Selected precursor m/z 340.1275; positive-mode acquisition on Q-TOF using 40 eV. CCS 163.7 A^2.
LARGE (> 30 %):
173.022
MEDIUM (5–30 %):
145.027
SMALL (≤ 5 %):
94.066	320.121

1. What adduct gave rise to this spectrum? [M+H]+
2. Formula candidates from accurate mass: C7H18F4N7O2P (+1.9 ppm), C16H16F3N3O2 (+2.2 ppm), C21H19ClFN (+3.6 ppm), C11H17ClF3N7 (+4.8 ppm); 64 CHNOPSFCl formulas within 10 ppm
3. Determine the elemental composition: C16H16F3N3O2
4. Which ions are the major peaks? 173.022 C8H4F3O+, 145.027 C7H4F3+
5. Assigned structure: c1(C(=O)N2CCCC(c3nc(C)no3)C2)ccccc1C(F)(F)F
